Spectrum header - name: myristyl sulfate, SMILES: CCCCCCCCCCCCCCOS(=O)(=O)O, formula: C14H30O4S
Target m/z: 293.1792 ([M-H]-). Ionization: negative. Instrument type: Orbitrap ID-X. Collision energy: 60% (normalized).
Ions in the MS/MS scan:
Mid (5-30%): 79.957 [O3S-]. High (30-100%): 96.959.
